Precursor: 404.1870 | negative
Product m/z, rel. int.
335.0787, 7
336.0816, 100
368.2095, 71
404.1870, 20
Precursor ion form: [M+Cl]-. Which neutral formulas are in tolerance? C12H29ClFN9O (+2.3 ppm), C20H27N5O2 (+3.0 ppm), C15H33FN3O4P (-4.5 ppm); 17 CHNOPSFCl formulas within 5 ppm. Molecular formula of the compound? C20H27N5O2. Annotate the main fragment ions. 368.2095 C20H26N5O2-. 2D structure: CC(CC(=O)NCc1cccnc1-n1ccnc1)NC(=O)C1CCCCC1. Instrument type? Orbitrap ID-X. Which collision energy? NCE 20.
